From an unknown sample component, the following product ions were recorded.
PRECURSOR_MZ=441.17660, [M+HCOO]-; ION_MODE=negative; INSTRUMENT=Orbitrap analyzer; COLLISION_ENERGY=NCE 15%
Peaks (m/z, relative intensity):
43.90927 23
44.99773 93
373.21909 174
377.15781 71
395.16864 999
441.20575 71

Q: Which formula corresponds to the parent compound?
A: C20H28O8
Q: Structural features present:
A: lactone; ketone; alcohol
Q: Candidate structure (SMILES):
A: C1(O)C(O)C2C3(C)C(O)C(=O)C=C(C)C3CC3OC(=O)C(O)C(O)(C1C)C32C
Q: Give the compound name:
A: 14,15beta-dihydroxyklaineanone
Q: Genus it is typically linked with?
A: Eurycoma
